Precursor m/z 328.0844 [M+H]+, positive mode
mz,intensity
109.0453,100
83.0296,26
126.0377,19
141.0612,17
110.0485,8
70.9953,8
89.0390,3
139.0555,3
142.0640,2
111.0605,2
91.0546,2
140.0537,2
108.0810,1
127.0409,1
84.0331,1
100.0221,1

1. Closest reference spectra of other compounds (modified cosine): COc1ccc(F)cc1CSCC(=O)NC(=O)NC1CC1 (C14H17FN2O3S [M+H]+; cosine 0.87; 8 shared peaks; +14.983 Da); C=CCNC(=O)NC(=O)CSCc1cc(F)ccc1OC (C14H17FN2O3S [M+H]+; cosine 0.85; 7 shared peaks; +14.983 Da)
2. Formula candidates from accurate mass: C13H12F3N5S (+1.8 ppm), C15H18FNO2S2 (+2.5 ppm), C14H14FNO7 (+5.2 ppm), C12H16F3NO4S (+5.8 ppm), C15H15F2NO3S (+9.3 ppm); 70 CHNOPSFCl formulas within 10 ppm
3. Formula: C15H18FNO2S2
4. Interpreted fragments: 126.0377 C6H8NS+; 109.0453 C7H6F+; 83.0296 C5H4F+
5. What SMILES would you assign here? COc1ccc(F)cc1CS(=O)Cc1csc(C(C)C)n1
6. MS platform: Bruker timsTOF Pro 2
7. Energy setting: 60 eV
8. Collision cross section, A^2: 164.2
